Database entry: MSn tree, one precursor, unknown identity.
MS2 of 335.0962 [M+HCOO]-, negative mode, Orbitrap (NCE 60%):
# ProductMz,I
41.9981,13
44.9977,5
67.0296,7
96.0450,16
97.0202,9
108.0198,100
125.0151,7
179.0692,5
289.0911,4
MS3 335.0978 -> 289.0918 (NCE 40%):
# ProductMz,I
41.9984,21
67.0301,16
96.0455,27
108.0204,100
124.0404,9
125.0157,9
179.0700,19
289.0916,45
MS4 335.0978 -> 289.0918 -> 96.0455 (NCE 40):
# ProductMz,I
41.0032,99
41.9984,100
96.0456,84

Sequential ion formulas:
C12H14F3N4O4- -(CH2O2)-> C11H12F3N4O2- -(C6H6F3N3O)-> C5H6NO-
formula: C11H13F3N4O2
smiles: O=C1CCCC(C(=O)Nc2cnn(CC(F)(F)F)c2)N1
